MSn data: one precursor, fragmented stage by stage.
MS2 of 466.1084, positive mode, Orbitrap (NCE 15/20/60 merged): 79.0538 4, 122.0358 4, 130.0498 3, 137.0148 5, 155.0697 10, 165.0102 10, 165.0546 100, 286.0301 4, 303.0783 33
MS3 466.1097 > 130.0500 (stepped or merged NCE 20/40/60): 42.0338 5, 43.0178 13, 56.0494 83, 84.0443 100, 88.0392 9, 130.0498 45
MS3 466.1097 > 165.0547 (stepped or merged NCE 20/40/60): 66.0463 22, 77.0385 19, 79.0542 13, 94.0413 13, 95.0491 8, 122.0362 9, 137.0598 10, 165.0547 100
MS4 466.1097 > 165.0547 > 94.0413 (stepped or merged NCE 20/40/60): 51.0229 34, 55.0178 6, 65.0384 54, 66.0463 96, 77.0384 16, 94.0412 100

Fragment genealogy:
C22H25ClNO6S+ -(C17H17ClO3S)-> C5H8NO3+
C22H25ClNO6S+ -(C13H16ClNO3S)-> C9H9O3+ -(C3H3O2)-> C6H6O+
{"adduct": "[M+H]+", "formula": "C22H24ClNO6S", "smiles": "c1cc(Cl)ccc1C(CC(=O)c1ccc(OC)c(OC)c1)SCC(NC(C)=O)C(=O)O"}
